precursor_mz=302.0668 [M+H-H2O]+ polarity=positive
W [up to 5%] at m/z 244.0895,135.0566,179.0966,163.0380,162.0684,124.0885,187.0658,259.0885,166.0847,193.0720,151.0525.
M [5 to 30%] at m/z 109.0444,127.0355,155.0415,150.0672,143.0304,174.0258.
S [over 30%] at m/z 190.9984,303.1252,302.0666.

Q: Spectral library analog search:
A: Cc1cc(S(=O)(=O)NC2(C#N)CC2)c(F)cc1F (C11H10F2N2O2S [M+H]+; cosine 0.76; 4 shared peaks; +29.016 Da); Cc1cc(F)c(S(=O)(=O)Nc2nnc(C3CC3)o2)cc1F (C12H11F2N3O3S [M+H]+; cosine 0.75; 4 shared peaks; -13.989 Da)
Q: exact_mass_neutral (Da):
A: 319.0690
Q: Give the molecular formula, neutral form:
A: C13H15F2NO4S
Q: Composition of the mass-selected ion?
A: C13H14F2NO3S+
Q: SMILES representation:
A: Cc1ccc(S(=O)(=O)NC2CCC(C(=O)O)C2)c(F)c1F
Q: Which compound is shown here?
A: rac-(1R,3S)-3-(2,3-difluoro-4-methylbenzenesulfonamido)cyclopentane-1-carboxylic acid
Q: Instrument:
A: Bruker timsTOF Pro 2
Q: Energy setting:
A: 20 eV
